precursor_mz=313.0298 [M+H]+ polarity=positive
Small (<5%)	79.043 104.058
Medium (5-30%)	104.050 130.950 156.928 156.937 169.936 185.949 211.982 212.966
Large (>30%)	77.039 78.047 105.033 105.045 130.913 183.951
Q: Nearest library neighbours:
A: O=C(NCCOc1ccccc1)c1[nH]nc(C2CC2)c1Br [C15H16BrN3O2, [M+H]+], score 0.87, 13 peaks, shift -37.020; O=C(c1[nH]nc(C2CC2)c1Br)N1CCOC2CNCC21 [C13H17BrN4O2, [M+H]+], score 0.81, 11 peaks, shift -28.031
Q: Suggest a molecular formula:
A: C11H13BrN4O2
Q: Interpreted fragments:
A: 212.966 C7H6BrN2O+, 211.982 C7H7BrN3+, 183.951 C5H3BrN3+, 169.936 C4HBrN3+, 105.045 C6H5N2+
Q: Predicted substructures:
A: amide; lactam; piperazine; pyrazole; aryl bromide
Q: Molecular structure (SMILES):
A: O=C1CN(C(=O)c2[nH]nc(C3CC3)c2Br)CCN1
Q: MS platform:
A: Bruker timsTOF Pro 2
Q: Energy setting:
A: 60 eV
Q: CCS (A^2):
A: 160.8
